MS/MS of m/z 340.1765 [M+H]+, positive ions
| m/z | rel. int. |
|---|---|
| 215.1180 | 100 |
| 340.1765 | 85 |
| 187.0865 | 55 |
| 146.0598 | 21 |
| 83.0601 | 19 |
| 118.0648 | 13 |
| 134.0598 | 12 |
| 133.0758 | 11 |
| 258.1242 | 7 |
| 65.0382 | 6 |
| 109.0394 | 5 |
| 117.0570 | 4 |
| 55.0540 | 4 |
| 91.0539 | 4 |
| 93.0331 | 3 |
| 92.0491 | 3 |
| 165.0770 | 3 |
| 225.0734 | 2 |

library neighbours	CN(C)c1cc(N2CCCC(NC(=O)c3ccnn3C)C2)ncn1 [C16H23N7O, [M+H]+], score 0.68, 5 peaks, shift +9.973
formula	C18H21N5O2
smiles	CC(=NNC(=O)c1ccn(C)n1)c1ccc(NC(=O)C2CCC2)cc1
instrument	Orbitrap ID-X
collision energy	NCE 20/30/60 merged
